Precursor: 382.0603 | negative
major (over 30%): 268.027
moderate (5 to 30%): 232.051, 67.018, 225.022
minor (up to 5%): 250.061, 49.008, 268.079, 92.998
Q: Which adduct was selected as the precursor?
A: [M+HCOO]-
Q: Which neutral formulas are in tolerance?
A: C18H12ClN3O2 (+0.9 ppm), C12H16FNO7S (-3.1 ppm), C14H10F3N5S (+3.5 ppm), C8H18ClFN3O6P (+4.5 ppm); 48 CHNOPSFCl formulas within 5 ppm
Q: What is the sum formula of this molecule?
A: C18H12ClN3O2
Q: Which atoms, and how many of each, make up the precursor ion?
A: C19H13ClN3O4-
Q: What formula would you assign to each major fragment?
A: 268.027 C14H7ClN3O-; 232.051 C14H6N3O-; 67.018 C4H3O-
Q: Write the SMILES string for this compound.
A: c1ccc2nc(-c3cc(NC(=O)c4ccco4)ccc3Cl)[nH]c2c1
Q: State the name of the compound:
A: N-[3-(1H-benzimidazol-2-yl)-4-chlorophenyl]-2-furamide
Q: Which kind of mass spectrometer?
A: Orbitrap ID-X
Q: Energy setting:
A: 60% (normalized)
